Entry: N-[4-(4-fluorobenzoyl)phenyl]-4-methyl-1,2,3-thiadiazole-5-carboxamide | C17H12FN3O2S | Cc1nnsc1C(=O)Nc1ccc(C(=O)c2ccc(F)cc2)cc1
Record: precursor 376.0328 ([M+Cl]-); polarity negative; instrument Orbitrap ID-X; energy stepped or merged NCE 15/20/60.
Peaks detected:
70.9955 999
340.0568 860 C17H11FN3O2S-
252.0819 99
